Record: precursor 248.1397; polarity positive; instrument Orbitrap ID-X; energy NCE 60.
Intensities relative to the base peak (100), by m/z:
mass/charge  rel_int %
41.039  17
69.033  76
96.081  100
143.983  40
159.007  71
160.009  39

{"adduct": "[M+H-H2O]+", "fragments": "96.081 C6H10N+, 69.033 C4H5O+, 41.039 C3H5+", "formula": "C13H19N3O3", "smiles": "Cc1noc(CC2(O)CCCN(C(=O)C3CC3)C2)n1"}
